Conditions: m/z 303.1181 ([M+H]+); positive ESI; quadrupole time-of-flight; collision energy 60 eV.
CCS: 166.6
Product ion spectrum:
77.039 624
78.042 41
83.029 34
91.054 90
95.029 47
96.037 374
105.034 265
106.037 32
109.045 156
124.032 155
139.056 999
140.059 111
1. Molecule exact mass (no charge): 302.1100
2. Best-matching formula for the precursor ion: C13H20FN2O3S+
3. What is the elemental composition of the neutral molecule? C13H19FN2O3S
4. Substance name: 1-[(3-fluoro-4-methoxyphenyl)methyl]-N-methylpyrrolidine-3-sulfonamide
5. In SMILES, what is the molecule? CNS(=O)(=O)C1CCN(Cc2ccc(OC)c(F)c2)C1
